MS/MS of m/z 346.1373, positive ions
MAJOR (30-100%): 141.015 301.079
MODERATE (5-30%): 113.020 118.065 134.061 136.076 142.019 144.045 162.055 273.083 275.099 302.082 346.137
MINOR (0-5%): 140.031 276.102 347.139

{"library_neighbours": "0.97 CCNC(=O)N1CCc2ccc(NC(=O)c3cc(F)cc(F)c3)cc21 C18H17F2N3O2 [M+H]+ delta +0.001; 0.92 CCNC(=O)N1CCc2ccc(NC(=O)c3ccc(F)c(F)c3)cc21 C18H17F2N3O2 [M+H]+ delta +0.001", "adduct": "[M+H]+", "candidate_formulas": "C18H17F2N3O2 (+3.3 ppm), C13H18ClF2N7 (+5.8 ppm), C15H21F2N3O2S (-6.5 ppm), C17H19N3O5 (-7.1 ppm); 67 CHNOPSFCl formulas within 10 ppm", "formula": "C18H17F2N3O2", "fragments": "301.079 C16H11F2N2O2+; 275.099 C15H13F2N2O+; 141.015 C7H3F2O+; 118.065 C8H8N+; 113.020 C6H3F2+", "smiles": "c1(C(=O)Nc2ccc3c(c2)N(C(=O)NCC)CC3)cccc(F)c1F", "instrument": "Bruker timsTOF Pro 2", "collision_energy": "20/40/60 eV combined", "ccs": "182.2"}
